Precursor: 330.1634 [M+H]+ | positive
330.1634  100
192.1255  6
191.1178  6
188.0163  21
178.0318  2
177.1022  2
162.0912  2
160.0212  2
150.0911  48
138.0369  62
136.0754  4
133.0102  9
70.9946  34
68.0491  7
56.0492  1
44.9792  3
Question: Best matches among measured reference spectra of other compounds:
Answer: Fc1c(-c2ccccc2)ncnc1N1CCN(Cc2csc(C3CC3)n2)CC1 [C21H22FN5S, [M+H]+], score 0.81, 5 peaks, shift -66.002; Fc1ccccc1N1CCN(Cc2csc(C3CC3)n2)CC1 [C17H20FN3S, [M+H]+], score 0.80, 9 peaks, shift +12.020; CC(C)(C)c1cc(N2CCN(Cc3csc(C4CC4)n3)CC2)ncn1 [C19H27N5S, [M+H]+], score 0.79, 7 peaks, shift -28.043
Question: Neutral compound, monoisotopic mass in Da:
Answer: 329.1562
Question: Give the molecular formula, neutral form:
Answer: C18H23N3OS
Question: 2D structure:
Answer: COc1cccc(N2CCN(Cc3csc(C4CC4)n3)CC2)c1
Question: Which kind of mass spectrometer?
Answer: Orbitrap ID-X
Question: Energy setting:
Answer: stepped or merged NCE 20/30/45/60
